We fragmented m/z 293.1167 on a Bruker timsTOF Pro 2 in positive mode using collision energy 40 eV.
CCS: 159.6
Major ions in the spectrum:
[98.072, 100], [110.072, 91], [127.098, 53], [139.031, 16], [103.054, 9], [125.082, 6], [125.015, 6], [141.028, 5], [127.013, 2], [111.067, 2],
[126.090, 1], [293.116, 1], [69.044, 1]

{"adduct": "[M+H]+", "formula": "C14H17ClN4O", "smiles": "Cc1nnc(CNC(=O)CCc2cccc(Cl)c2)n1C"}
